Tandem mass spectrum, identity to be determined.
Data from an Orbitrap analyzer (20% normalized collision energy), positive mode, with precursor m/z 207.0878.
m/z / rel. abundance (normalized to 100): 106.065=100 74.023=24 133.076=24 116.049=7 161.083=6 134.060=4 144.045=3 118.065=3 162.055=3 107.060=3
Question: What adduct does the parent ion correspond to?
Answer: [M+H]+
Question: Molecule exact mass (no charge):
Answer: 206.0804
Question: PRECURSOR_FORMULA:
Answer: C9H11N4O2+
Question: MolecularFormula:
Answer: C9H10N4O2
Question: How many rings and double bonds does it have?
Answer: 7
Question: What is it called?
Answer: 4-Azido-L-phenylalanine
Question: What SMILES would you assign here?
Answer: [N-]=[N+]=Nc1ccc(CC(N)C(=O)O)cc1
